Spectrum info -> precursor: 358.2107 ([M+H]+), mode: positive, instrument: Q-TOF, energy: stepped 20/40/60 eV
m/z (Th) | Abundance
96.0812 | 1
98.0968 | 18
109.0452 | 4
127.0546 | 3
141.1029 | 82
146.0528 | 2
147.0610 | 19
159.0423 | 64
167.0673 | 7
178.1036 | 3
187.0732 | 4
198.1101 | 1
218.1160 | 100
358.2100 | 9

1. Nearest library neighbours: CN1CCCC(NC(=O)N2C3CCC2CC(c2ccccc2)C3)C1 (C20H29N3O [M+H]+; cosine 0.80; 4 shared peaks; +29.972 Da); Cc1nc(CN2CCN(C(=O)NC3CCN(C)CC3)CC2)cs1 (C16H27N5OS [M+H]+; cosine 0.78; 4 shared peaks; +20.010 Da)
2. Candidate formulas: C18H26F3N3O (+1.8 ppm), C12H29ClFN7O2 (-5.9 ppm), C13H29F2N5O2S (+6.8 ppm); 39 CHNOPSFCl formulas within 10 ppm
3. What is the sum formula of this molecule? C18H26F3N3O
4. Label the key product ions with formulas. 218.1160 C11H15F3N+, 159.0423 C8H6F3+, 141.1029 C7H13N2O+
5. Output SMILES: CC(Cc1ccccc1C(F)(F)F)N(C)C(=O)NCC1CCNCC1
